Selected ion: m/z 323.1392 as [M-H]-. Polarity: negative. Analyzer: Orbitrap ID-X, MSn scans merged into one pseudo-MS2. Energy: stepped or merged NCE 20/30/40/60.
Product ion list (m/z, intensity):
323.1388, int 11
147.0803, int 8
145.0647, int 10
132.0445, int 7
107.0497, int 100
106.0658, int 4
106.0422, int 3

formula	C19H20N2O3
smiles	Cc1ccc(OCC(=O)NN=C2CCOc3c(C)cccc32)cc1
